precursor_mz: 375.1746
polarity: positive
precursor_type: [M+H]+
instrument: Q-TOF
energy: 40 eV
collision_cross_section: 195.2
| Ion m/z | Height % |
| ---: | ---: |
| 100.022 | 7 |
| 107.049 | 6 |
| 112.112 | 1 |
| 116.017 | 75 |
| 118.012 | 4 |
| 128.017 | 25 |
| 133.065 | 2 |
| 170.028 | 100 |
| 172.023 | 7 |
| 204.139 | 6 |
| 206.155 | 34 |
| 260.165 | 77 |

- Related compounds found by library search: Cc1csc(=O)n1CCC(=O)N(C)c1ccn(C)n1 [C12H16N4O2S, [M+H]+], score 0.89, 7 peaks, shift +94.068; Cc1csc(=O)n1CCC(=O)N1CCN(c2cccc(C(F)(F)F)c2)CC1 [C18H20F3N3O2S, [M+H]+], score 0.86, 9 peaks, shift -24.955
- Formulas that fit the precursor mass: C15H29F3N2OS2 (0.0 ppm), C17H27FN2O4S (-0.6 ppm), C20H26N2O3S (+2.4 ppm), C12H30N4O5S2 (+4.2 ppm); 89 CHNOPSFCl formulas within 10 ppm
- Give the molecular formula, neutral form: C20H26N2O3S
- Total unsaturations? 9
- Inferred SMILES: Cc1csc(=O)n1CCC(=O)N1CCC(CCc2ccc(O)cc2)CC1
- What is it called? 3-(3-{4-[2-(4-hydroxyphenyl)ethyl]piperidin-1-yl}-3-oxopropyl)-4-methyl-2,3-dihydro-1,3-thiazol-2-one
